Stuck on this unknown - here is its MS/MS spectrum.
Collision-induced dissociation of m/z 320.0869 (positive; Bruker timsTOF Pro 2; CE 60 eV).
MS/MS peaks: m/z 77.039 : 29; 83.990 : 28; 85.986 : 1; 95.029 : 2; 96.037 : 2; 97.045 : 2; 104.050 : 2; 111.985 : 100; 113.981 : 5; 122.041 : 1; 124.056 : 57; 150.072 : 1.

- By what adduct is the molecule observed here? [M+H]+
- Calculate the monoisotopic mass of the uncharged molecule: 319.0791
- Identify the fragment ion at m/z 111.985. C4H2NOS+
- Anyone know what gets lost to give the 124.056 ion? C8H8N2O2S
- Any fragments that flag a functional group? 77.039 = phenyl
- Empirical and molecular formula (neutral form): C15H14FN3O2S
- Which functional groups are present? amide; lactam; benzene ring; thiazole; aryl fluoride
- Structure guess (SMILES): CN(C(=O)c1cscn1)C1CCN(c2ccccc2F)C1=O
- Can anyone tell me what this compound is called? N-[1-(2-fluorophenyl)-2-oxopyrrolidin-3-yl]-N-methyl-1,3-thiazole-4-carboxamide
